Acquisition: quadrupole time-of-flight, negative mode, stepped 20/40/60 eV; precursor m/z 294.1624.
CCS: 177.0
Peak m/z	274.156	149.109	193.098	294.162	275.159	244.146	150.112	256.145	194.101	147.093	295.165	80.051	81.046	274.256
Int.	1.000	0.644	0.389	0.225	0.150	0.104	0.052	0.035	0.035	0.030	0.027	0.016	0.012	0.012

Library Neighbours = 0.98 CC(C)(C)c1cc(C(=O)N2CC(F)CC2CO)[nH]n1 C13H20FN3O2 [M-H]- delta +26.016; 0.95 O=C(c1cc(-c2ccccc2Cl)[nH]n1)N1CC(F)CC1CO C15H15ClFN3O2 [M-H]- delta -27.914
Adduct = [M-H]-
Formula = C15H22FN3O2
Fragments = 274.156 C15H20N3O2-, 193.098 C10H13N2O2-, 149.109 C9H13N2-
Neutral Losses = FH (hydrogen fluoride) to 274.156
Groups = amide; alcohol; pyrrolidine; pyrazole
Smiles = O=C(c1cc(C2CCCCC2)n[nH]1)N1CC(F)CC1CO
Name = [(2S,4S)-1-(3-cyclohexyl-1H-pyrazole-5-carbonyl)-4-fluoropyrrolidin-2-yl]methanol
